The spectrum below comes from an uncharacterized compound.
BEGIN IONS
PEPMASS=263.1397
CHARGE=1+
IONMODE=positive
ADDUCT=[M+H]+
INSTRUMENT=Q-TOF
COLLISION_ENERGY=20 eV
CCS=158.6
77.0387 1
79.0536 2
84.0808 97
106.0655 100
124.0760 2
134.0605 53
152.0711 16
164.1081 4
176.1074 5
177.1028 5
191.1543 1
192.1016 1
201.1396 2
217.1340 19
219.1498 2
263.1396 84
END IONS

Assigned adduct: [M+H]+. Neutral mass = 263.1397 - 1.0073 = 262.1324 Da.
How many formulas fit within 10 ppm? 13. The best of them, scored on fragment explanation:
C14H18N2O3 +2.6 ppm, 98%
C8H19N6O2P +6.5 ppm, 75%
C12H15FN6 -6.9 ppm, 65%
C7H15FN8O2 +8.5 ppm, 90%
The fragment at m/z 201.1396 argues against C7H15FN8O2, since only C14H18N2O3 gives a fit, namely C13H17N2+.
Selected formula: C14H18N2O3 (error +2.6 ppm, RDBE 7).
MS2 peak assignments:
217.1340 C13H17N2O+, loss of formic acid (or H2O + CO) (CH2O2)
177.1028 C10H13N2O+, loss of C4H6O2
134.0605 C8H8NO+, loss of C6H11NO2
106.0655 C7H8N+, loss of C7H11NO3
84.0808 C5H10N+, loss of C9H9NO3
Note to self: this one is CCc1ccnc(C(=O)N(C2CC2)C(C)C(=O)O)c1, C14H18N2O3.
Can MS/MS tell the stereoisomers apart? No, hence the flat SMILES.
